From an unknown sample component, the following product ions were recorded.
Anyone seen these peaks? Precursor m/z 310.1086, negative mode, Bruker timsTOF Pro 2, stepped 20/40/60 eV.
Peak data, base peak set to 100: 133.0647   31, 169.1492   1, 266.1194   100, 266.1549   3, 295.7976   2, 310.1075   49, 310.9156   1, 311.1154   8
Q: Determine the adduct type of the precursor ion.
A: [M-H]-
Q: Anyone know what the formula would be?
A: C18H17NO4
Q: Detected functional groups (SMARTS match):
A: carboxylic acid; amide; benzene ring
Q: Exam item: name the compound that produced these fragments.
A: 4-{[(3,4-dihydro-2H-1-benzopyran-4-yl)formamido]methyl}benzoic acid
Q: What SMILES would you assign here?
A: O=C(O)c1ccc(CNC(=O)C2CCOc3ccccc32)cc1
